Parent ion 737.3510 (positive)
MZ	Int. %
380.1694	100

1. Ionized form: [2M+Na]+
2. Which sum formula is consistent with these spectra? C18H23N5O3
3. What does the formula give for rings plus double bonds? 10
4. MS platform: Bruker timsTOF Pro 2
5. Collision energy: stepped 20/40/60 eV
6. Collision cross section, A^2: 258.6
